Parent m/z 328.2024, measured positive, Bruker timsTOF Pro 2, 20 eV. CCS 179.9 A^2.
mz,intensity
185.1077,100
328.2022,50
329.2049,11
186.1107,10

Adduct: [M+H]+
Formula: C19H25N3O2
Precursor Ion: C19H26N3O2+
Smiles: N#Cc1ccccc1CN1CCCC1C(=O)NCC1CCOCC1
